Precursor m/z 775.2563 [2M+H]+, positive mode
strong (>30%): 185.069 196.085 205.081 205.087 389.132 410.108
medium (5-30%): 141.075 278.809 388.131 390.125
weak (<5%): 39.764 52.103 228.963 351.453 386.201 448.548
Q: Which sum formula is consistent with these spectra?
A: C19H21N3O4S
Q: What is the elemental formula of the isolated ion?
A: C38H43N6O8S2+
Q: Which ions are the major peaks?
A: 141.075 C8H13S+
Q: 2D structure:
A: CCOc1ccc(-c2nnc(NS(=O)(=O)c3cccc(C(C)C)c3)o2)cc1
Q: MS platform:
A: Bruker timsTOF Pro 2
Q: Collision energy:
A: 60 eV
Q: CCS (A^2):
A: 280.7
